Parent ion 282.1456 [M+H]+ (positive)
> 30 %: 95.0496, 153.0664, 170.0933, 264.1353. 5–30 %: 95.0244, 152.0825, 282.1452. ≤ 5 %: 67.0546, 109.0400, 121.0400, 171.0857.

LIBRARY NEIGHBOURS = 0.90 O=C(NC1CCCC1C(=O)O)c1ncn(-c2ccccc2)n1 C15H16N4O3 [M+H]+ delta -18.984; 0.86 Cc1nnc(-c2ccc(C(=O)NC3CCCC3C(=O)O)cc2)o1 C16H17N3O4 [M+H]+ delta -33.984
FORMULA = C13H19N3O4
GROUPS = carboxylic acid; amide; methoxy; pyrazole
SMILES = COCCn1ccc(C(=O)NC2CCCC2C(=O)O)n1
INSTRUMENT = Bruker timsTOF Pro 2
COLLISION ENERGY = stepped 20/40/60 eV
CCS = 165.8
